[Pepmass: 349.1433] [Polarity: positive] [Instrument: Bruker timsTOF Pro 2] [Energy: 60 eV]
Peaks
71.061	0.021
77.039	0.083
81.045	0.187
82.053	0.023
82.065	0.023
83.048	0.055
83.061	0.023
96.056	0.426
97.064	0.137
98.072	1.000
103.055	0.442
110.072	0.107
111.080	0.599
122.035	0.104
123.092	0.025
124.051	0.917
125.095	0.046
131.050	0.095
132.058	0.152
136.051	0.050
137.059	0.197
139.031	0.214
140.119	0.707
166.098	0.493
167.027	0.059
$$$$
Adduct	[M+H]+
Formula	C17H21ClN4O2
Smiles	C1CC(NC(=O)Nc2cc(CCC)nn2C)c2cccc(Cl)c2O1
